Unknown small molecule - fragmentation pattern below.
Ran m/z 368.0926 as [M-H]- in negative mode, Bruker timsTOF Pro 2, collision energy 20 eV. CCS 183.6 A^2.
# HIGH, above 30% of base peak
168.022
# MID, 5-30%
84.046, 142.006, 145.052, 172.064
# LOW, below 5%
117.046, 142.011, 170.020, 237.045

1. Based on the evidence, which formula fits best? C18H16ClN5O2
2. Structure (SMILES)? CC(C(=O)N1CCOc2ccc(Cl)cc21)n1nnc(-c2ccccc2)n1
